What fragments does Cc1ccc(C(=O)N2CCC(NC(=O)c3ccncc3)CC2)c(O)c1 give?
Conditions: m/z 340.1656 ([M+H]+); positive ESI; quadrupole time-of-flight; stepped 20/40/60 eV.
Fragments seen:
tall, >30% | 135.045 [C8H7O2+] 206.129 [C11H16N3O+]
medium, 5-30% | 77.039 [C6H5+] 80.050 [C5H6N+] 82.066 [C5H8N+] 84.081 [C5H10N+] 107.050 [C7H7O+] 123.056 [C6H7N2O+] 340.166 [C19H22N3O3+]
short, <5% | 79.055 [C6H7+]
CCS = 181.7
